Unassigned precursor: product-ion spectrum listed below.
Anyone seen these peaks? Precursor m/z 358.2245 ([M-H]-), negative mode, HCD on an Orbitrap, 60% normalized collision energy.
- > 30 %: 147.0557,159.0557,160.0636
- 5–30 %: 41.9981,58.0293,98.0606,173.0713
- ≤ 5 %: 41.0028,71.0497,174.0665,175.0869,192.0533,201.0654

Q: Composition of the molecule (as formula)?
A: C19H29N5O2
Q: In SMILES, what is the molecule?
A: c1(C)[nH]c(=O)c(C#N)c(C)c1CCC(=O)NCC(C)N1CCN(C)CC1
